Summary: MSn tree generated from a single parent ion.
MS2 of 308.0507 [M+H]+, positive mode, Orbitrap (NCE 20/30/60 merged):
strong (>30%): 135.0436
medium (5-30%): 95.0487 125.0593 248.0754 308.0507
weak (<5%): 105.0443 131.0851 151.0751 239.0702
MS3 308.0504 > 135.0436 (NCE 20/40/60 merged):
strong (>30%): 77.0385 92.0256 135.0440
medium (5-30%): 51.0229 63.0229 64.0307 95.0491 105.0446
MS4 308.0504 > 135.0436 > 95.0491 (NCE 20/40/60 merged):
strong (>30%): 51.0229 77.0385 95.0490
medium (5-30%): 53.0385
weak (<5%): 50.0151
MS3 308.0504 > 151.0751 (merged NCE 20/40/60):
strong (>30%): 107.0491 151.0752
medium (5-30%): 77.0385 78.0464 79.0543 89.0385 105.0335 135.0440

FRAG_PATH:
C15H15ClNO2S+ -(C7H8ClNS)-> C8H7O2+ -(C2O)-> C6H7O+
Q: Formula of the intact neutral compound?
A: C15H14ClNO2S
Q: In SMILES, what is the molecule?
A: C1Cc2sc(Cl)cc2CN1C(=O)c1ccc(OC)cc1
